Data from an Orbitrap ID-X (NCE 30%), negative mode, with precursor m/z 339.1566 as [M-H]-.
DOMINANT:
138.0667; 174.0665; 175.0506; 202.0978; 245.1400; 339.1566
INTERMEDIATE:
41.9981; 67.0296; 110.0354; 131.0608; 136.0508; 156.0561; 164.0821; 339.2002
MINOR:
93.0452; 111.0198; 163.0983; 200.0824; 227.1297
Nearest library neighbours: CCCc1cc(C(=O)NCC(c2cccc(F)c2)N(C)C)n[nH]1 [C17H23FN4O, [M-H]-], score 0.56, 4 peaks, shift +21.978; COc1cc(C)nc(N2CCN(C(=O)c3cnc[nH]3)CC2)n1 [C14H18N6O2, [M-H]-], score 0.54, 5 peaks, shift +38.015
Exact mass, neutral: 340.1648
Formula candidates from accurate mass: C14H26F2N2O3S (+1.9 ppm), C13H25FN2O7 (-2.1 ppm), C9H21F5N6O2 (-2.2 ppm), C17H20N6O2 (-2.6 ppm), C9H22ClFN10O (-3.5 ppm); 25 CHNOPSFCl formulas within 5 ppm
Formula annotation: C17H20N6O2
The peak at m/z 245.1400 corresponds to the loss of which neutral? C4H2N2O
Substructures: amide, benzene ring, pyrazole
Structure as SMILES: n1cc2cc(C)cc(C(=O)N(CC)CCNC(=O)c3ccn[nH]3)c2[nH]1
